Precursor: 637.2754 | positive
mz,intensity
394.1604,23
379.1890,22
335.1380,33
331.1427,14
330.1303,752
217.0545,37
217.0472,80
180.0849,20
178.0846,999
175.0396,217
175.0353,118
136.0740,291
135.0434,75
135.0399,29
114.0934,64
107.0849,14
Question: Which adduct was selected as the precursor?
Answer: [2M+Na]+
Question: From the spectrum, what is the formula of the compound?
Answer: C16H21NO5
Question: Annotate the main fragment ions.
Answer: 330.1303 C16H21NNaO5+; 178.0846 C8H13NNaO2+; 136.0740 C6H11NNaO+
Question: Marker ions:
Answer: 135.0434 = methylenedioxybenzyl or methoxybenzoyl
Question: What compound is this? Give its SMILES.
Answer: COc1ccc(C(=O)N(CCC(=O)O)C2CCOCC2)cc1
Question: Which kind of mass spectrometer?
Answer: Bruker timsTOF Pro 2
Question: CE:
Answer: 60 eV
Question: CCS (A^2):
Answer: 250.3
